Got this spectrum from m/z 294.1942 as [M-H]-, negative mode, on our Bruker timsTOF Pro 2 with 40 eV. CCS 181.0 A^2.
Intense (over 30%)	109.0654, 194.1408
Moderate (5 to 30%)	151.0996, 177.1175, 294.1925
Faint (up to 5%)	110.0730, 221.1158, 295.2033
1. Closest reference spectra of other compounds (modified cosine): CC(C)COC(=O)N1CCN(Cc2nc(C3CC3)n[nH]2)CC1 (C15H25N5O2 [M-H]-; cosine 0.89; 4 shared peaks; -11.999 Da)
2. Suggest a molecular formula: C14H25N5O2
3. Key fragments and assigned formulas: 194.1408 C9H16N5-; 151.0996 C7H11N4-
4. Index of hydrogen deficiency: 5
5. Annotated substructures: tertiary amine, carbamate, piperazine
6. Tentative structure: CCc1nc(CN2CCN(C(=O)OCC(C)C)CC2)n[nH]1
